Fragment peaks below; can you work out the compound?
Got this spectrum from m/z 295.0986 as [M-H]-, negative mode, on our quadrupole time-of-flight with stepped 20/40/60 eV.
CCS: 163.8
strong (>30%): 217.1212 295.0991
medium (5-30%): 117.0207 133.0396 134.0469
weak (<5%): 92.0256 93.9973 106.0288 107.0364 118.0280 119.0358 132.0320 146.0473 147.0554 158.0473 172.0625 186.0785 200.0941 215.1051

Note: [M-H]- assumed; M = 295.0986 + 1.0073 = 296.1059 Da.
38 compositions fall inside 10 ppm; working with C11H16N6O2S (+1.1 ppm; RDBE 7).
Main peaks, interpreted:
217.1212 C10H13N6-, loss of CH2O2S
146.0473 C6H4N5-, loss of C5H11NO2S
134.0469 C5H4N5-, loss of C6H11NO2S; deprotonated adenine
132.0320 C5H2N5-, loss of C6H13NO2S
117.0207 C5HN4-, loss of C6H14N2O2S
Which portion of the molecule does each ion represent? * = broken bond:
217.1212 *N1CCCC1CNc1ncnc2nc[nH]c12
146.0473 *CNc1ncnc2nc[nH]c12
134.0469 *Nc1ncnc2nc[nH]c12
132.0320 *Nc1ncnc2nc[nH]c12
ID: CS(=O)(=O)N1CCCC1CNc1ncnc2nc[nH]c12  FORMULA: C11H16N6O2S
